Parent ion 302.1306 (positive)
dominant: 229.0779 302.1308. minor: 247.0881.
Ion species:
[M+H]+
Formulas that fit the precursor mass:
C7H18F2N7O2P (+1.9 ppm), C16H16FN3O2 (+2.2 ppm), C16H19N3OS (-5.2 ppm); 32 CHNOPSFCl formulas within 10 ppm
State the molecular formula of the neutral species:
C16H16FN3O2
Structure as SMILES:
O=C(c1nn(-c2ccccc2F)c2c1CCC2)N1CC(O)C1
Instrument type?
Bruker timsTOF Pro 2
Which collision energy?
20 eV
Collision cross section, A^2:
169.4
